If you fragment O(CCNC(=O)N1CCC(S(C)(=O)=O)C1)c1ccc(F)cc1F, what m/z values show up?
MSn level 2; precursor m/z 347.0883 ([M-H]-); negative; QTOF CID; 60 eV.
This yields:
major: [129.0151]
moderate: [89.0024 [C6HO-]; 109.0093 [C6H2FO-]]
